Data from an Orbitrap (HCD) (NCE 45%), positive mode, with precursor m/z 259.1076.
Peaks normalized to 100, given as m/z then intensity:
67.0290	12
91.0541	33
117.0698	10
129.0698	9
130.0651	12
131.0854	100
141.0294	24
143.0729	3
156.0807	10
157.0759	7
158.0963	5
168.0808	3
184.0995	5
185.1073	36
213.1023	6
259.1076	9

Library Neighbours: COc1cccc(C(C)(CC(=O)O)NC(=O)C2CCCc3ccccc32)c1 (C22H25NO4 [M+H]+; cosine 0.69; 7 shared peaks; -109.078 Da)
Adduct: [M+H]+
Formula: C14H14N2O3
Smiles: O=C(O)c1coc(N2CCC(c3ccccc3)C2)n1
